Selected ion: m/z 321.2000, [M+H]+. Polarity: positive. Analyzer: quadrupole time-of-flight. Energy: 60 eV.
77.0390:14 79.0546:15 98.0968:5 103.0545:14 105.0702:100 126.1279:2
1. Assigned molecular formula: C18H28N2OS
2. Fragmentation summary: 105.0702 C8H9+; 103.0545 C8H7+; 98.0968 C6H12N+; 79.0546 C6H7+; 77.0390 C6H5+
3. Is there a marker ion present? 77.0390 = phenyl
4. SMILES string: Cc1ccc(CSCC(=O)NCCCN2CCCCC2)cc1
